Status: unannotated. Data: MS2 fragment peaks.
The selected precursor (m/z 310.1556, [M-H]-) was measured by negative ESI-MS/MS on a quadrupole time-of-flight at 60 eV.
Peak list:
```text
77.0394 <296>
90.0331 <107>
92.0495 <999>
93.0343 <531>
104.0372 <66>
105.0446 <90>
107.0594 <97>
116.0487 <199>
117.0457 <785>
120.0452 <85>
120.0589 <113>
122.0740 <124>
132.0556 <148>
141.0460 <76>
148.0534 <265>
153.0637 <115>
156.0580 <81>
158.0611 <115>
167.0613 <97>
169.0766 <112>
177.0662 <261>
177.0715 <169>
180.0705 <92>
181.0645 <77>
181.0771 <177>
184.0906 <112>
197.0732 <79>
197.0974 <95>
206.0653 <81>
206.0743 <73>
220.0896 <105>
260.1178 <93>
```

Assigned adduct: [M-H]-. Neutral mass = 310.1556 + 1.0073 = 311.1629 Da.
10 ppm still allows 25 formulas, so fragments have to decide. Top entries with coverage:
C18H21N3O2 -1.6 ppm, 88%
C11H18FN9O +3.3 ppm, 85%
C11H21N9S -3.8 ppm, 81%
C15H22FN3O3 -5.3 ppm, 84%
Tied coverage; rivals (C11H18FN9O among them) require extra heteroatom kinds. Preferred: C18H21N3O2, -1.6 ppm, RDBE 10.
Fragment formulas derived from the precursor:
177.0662 C9H9N2O2-, loss of C9H11N
148.0534 C7H6N3O-, loss of C11H14O
93.0343 C6H5O-, loss of C12H15N3O
92.0495 C6H6N-, loss of C12H14N2O2
77.0394 C6H5-, loss of C12H15N3O2
Pieces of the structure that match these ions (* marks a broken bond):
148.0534 *C(=O)Nc1cc(C2CC2)nn1*
77.0394 *c1ccccc1
So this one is N-(3-cyclopropyl-1-phenyl-1H-pyrazol-5-yl)oxane-4-carboxamide, C18H21N3O2, with SMILES O=C(Nc1cc(C2CC2)nn1-c1ccccc1)C1CCOCC1.
